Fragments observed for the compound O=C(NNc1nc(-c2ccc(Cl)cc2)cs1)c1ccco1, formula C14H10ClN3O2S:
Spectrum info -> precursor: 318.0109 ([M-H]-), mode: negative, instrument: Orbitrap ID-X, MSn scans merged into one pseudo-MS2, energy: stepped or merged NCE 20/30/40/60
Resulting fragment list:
m=41.0031 h=0.06,
m=41.9982 h=0.46 = CNO-,
m=49.0083 h=0.10 = C4H-,
m=67.0189 h=0.08 = C4H3O-,
m=70.9834 h=0.23,
m=110.0242 h=0.37 = C5H4NO2-,
m=166.9727 h=0.14,
m=180.9758 h=0.34,
m=189.0096 h=0.25,
m=206.9785 h=0.24 = C9H4ClN2S-,
m=207.9865 h=1.00,
m=249.9834 h=0.02 = C10H5ClN3OS-,
m=275.9887 h=0.03,
m=285.0301 h=0.03,
m=318.0101 h=0.66 = C14H9ClN3O2S-
